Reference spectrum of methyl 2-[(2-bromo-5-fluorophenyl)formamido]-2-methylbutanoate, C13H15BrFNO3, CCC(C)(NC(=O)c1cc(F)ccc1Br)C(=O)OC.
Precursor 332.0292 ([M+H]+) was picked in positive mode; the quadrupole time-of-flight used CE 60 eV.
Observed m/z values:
200.9396 641
172.9401 999
152.9345 44
94.0222 230
Collision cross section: 158.8
